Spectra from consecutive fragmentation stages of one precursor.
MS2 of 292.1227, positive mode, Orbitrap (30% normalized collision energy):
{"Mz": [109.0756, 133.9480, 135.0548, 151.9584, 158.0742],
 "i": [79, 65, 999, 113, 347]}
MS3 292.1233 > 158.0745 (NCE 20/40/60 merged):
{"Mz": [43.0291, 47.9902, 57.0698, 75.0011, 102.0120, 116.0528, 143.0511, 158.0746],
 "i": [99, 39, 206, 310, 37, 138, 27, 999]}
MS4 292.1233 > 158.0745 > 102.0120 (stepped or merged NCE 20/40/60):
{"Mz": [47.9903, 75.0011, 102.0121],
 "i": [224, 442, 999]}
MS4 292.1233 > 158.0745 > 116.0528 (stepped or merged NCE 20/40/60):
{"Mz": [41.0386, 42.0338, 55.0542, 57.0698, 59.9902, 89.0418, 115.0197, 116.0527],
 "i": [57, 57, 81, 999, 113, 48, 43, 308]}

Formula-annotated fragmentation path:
C13H18N5OS+ -(C7H6N2O)-> C6H12N3S+ -(C4H8)-> C2H4N3S+
C13H18N5OS+ -(C7H6N2O)-> C6H12N3S+ -(CH2N2)-> C5H10NS+
adduct	[M+H]+
formula	C13H17N5OS
smiles	CC(C)(C)c1nsc(NC(=O)NCc2cccnc2)n1
